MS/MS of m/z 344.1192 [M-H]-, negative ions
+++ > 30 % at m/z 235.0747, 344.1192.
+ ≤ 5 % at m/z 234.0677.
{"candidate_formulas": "C11H22F2N3O5P (-0.1 ppm), C13H26ClFNO4P (-2.1 ppm), C13H17F6N3O (-3.2 ppm), C21H16FN3O (-3.7 ppm), C11H20ClN9S (+4.0 ppm); 29 CHNOPSFCl formulas within 5 ppm", "formula": "C21H16FN3O", "fragments": "235.0747 C14H9N3O-; 234.0677 C14H8N3O-", "groups": "benzene ring; pyridine; pyrazole; aryl fluoride", "smiles": "n1cc(-c2ccncc2)c(-c2cccc(OCc3ccc(F)cc3)c2)[nH]1", "name": "LolCDE-IN-1", "instrument": "Orbitrap ID-X", "collision_energy": "20% (normalized)"}
